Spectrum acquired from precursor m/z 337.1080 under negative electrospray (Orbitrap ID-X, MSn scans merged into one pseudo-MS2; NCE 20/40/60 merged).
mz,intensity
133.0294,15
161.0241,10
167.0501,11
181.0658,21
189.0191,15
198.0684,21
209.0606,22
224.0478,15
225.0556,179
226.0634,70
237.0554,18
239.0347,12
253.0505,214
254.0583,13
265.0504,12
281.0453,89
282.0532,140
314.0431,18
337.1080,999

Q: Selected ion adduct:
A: [M-H]-
Q: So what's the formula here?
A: C20H18O5
Q: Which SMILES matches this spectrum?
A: CC(C)=CCc1c(O)cc(O)c2c(=O)c(-c3ccc(O)cc3)coc12
Q: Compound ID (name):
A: Lupiwighteone
